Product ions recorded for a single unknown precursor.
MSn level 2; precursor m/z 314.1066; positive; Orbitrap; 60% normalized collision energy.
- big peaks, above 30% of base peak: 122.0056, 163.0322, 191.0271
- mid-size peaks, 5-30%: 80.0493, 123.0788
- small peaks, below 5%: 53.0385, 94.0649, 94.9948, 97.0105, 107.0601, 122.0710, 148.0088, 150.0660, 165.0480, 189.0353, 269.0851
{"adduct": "[M+H]+", "formula": "C15H15N5OS", "smiles": "Cc1cc(CNC(=O)c2cc(-c3cccs3)nn2C)ncn1"}
